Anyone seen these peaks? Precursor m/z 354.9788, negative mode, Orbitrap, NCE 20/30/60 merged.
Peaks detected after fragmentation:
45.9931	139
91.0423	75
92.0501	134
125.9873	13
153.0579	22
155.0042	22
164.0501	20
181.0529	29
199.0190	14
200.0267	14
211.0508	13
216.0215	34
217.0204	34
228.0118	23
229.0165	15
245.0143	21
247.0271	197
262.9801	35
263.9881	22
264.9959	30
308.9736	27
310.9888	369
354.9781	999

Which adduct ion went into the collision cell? [M-H]-
Give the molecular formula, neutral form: C13H9ClN2O6S
Assigned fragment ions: 310.9888 C12H8ClN2O4S-; 92.0501 C6H6N-; 45.9931 NO2-
Connectivity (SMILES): O=C(O)c1ccccc1NS(=O)(=O)c1ccc(Cl)c([N+](=O)[O-])c1
